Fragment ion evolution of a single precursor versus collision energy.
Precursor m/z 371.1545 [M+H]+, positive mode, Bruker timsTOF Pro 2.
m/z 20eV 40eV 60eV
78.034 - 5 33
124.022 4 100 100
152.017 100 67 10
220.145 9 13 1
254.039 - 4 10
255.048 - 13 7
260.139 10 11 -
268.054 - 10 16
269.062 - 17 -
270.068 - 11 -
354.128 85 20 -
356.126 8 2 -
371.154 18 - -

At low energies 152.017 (C7H6NOS+) dominates the spectrum; 124.022 (C6H6NS+) does so at high energies.
Question: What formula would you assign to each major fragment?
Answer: 354.128 C19H20N3O2S+; 268.054 C14H10N3OS+; 260.139 C14H18N3O2+; 254.039 C13H8N3OS+; 220.145 C12H18N3O+; 152.017 C7H6NOS+; 124.022 C6H6NS+; 78.034 C5H4N+
Question: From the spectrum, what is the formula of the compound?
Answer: C19H22N4O2S
Question: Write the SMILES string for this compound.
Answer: Cc1c(C#N)c(NC(=O)CSc2ccccn2)n(CC2CCCO2)c1C
